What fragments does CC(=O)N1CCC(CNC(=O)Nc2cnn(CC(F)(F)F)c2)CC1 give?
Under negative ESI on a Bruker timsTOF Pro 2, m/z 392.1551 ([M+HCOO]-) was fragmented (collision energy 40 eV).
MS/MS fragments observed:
76.019 [2], 81.033 [13] <C5H5O->, 94.041 [10] <C4H4N3->, 97.021 [16], 104.025 [5] <C5H2N3->, 117.027 [16], 124.031 [9] <C5H3FN3->, 137.033 [3], 144.037 [13] <C5H4F2N3->, 164.044 [100] <C5H5F3N3->, 346.147 [6] <C14H19F3N5O2->
CCS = 196.7
